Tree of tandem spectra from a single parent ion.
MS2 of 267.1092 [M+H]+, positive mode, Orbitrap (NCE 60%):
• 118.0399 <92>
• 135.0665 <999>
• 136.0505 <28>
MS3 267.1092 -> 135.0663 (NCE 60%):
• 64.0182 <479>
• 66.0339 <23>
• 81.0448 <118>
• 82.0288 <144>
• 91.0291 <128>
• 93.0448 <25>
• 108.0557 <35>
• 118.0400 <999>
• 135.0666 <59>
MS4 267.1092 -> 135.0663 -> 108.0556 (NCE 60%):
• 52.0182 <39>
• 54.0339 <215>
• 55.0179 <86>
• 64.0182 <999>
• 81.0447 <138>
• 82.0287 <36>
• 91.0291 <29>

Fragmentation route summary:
C11H15N4O4+ -(C5H8O4)-> C6H7N4+ -(CHN)-> C5H6N3+
formula: C11H14N4O4
name: tubercidin
smiles: OC1C(O)C(CO)OC1n1ccc2c(N)ncnc21
reported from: Streptomyces tubercidicus, Plectonema radiosum, Hassallia byssoidea, Streptomyces sparsogenes
